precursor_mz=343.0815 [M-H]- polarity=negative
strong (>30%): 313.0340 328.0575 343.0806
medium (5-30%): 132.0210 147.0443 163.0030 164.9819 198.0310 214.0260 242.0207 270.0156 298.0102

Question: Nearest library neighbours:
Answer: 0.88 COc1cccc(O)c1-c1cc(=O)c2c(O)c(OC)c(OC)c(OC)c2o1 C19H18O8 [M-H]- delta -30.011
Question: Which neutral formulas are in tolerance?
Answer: C15H8N10O (+1.5 ppm), C18H16O7 (-2.4 ppm), C15H16F3N2O2P (-4.0 ppm), C19H20O2S2 (-4.9 ppm); 52 CHNOPSFCl formulas within 5 ppm
Question: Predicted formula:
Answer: C18H16O7
Question: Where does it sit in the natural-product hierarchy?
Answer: Shikimates and Phenylpropanoids / Flavonoids
Question: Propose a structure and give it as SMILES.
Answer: COc1ccc(-c2cc(=O)c3c(O)c(OC)c(O)cc3o2)cc1OC
Question: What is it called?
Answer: Eupatilin
Question: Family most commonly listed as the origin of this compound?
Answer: Asteraceae
Question: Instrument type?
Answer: Orbitrap ID-X
Question: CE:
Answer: stepped or merged NCE 20/30/60
